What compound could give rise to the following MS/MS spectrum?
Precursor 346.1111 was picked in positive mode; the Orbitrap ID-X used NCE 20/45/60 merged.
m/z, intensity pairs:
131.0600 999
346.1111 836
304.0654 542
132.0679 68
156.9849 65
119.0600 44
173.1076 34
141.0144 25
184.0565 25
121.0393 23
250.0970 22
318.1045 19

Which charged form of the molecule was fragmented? [M+H]+. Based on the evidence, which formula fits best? C18H17ClFN3O. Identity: 2-CHLORO-6-FLUORO-N-{[1-(PROPAN-2-YL)-1H-1,3-BENZODIAZOL-5-YL]METHYL}BENZAMIDE. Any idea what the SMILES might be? CC(C)n1cnc2cc(CNC(=O)c3c(F)cccc3Cl)ccc21.
